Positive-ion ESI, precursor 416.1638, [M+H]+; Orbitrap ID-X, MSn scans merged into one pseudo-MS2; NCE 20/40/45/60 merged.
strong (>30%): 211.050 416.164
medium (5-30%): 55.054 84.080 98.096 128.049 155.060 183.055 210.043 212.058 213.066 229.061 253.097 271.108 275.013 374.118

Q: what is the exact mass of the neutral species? 415.1566
Possible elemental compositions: C21H25N3O4S (-0.1 ppm), C29H21NO2 (-1.7 ppm), C23H26ClNO4 (+3.6 ppm), C24H24F3NS (-3.9 ppm); 74 CHNOPSFCl formulas within 5 ppm
Neutral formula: C21H25N3O4S
Which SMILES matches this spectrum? CCCN1C(=O)c2cc(S(=O)(=O)N3CCCCC3C)ccc2Oc2cccnc21
What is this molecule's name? 8-[(2-METHYLPIPERIDINO)SULFONYL]-11-PROPYLPYRIDO[3,2-B][1,4]BENZOXAZEPIN-10(11H)-ONE
